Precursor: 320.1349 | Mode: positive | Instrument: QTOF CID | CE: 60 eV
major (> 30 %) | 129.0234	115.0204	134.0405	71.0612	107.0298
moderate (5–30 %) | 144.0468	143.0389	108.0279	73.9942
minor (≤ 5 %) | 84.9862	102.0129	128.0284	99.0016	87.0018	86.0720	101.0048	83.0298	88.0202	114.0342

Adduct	[M+H]+
Neutral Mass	319.1267
Candidate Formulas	C14H23ClFN3S (-2.8 ppm), C15H18FN5S (+2.9 ppm), C12H16F3N5O2 (+6.3 ppm); 40 CHNOPSFCl formulas within 10 ppm
Formula	C15H18FN5S
Rdbe	9
Smiles	CC(C)n1c(SCc2cc(C#N)ccc2F)nnc1N(C)C
